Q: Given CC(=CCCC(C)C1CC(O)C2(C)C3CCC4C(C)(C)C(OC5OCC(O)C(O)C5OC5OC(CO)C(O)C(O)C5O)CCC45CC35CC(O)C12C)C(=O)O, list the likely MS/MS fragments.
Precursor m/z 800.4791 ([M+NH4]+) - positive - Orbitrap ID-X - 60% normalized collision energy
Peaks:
	[111.0438]=999 <C6H7O2+>
	[131.0489]=912
	[95.0852]=804 <C7H11+>
	[107.0852]=551 <C8H11+>
	[85.0281]=528 <C4H5O2+>
	[159.1166]=519 <C12H15+>
	[81.0695]=485 <C6H9+>
	[97.0281]=483 <C5H5O2+>
	[119.0853]=475 <C9H11+>
	[103.0538]=460 <C8H7+>
	[105.0695]=457 <C8H9+>
